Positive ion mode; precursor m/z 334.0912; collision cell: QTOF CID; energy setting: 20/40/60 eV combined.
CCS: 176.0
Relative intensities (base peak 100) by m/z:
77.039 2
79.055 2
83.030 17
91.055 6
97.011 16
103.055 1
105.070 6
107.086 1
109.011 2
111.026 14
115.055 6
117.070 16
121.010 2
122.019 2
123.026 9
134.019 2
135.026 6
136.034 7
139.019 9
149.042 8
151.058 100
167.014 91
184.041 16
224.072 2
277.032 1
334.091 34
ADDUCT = [M+H]+
NEUTRAL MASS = 333.0835
PRECURSOR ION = C17H17FNO3S+
FRAGMENTS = 184.041 C8H7FNO3+, 167.014 C8H4FO3+, 151.058 C9H11S+
FORMULA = C17H16FNO3S
RDBE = 10
GROUPS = carboxylic acid, amide, benzene ring, thiophene, aryl fluoride
SMILES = CCC1c2ccsc2CCN1C(=O)c1ccc(C(=O)O)cc1F
